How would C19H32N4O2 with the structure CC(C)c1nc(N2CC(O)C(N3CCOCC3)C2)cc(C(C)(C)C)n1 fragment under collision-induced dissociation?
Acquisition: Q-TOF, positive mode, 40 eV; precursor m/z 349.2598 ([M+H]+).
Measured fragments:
large: 349.260 [C19H33N4O2+]
medium: 194.166 [C11H20N3+]; 262.192 [C15H24N3O+]; 305.234 [C17H29N4O+]; 206.166 [C12H20N3+]; 112.076 [C6H10NO+]
small: 246.197 [C15H24N3+]; 236.176 [C13H22N3O+]; 179.151; 334.236 [C18H30N4O2+]; 100.076 [C5H10NO+]
Ion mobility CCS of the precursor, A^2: 195.4
